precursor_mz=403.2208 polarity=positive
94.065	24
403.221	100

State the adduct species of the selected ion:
[M+Na]+
Formula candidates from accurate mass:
C21H36N2S2 (-1.1 ppm), C20H32N2O5 (+1.2 ppm), C21H28N6O (-2.3 ppm); 20 CHNOPSFCl formulas within 5 ppm
Identify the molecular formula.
C20H32N2O5
Precursor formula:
C20H32N2NaO5+
Write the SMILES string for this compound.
CC1(C)CN(C(=O)COCC(=O)N2CC(C)(C)C3COCC32)C2COCC21
Instrument:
Orbitrap ID-X
Which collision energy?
NCE 60
